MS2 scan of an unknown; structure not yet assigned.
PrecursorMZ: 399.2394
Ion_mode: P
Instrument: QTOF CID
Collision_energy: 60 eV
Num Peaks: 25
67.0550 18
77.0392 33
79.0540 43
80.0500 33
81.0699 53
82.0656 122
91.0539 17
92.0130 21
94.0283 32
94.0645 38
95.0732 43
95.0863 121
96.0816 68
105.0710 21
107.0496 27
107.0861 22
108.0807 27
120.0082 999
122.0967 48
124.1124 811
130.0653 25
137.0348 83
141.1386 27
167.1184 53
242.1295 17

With [M+H]+ as the ion type, we get M = 399.2394 - 1.0073 = 398.2321.
Filtering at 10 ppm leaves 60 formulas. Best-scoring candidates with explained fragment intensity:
C22H30N4O3 +0.8 ppm, 100%
C15H30N10OS -0.9 ppm, 99%
C19H31FN4O4 -2.0 ppm, 99%
C17H31ClN8O +3.0 ppm, 99%
C20H35N2O4P -3.3 ppm, 100%
Parsimony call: C22H30N4O3 (+0.8 ppm, RDBE 10) beats C20H35N2O4P, which covers the fragments equally but needs more heteroatom kinds.
Peak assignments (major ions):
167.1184 C9H15N2O+, loss of C13H16N2O2
137.0348 C6H5N2O2+, loss of C16H26N2O
124.1124 C8H14N+, loss of C14H17N3O3
122.0967 C8H12N+, loss of C14H19N3O3
120.0082 C6H2NO2+, loss of C16H29N3O
96.0816 C6H10N+, loss of C16H21N3O3
95.0863 C7H11+, loss of C15H20N4O3
82.0656 C5H8N+, loss of C17H23N3O3
81.0699 C6H9+, loss of C16H22N4O3
For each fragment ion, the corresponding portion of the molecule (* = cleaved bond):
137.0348 *C(=O)c1cc(C(N)=O)c[nH]1
124.1124 *N1CCC(C2(*)CC2)CC1
122.0967 *N1CCC(C2(*)CC2)CC1
120.0082 *C(=O)c1c[nH]c(C(*)=O)c1
Identified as NC(=O)c1c[nH]c(C(=O)N2CCC(C3(NC(=O)CC4CC4C4CC4)CC3)CC2)c1 (molecular formula C22H30N4O3).
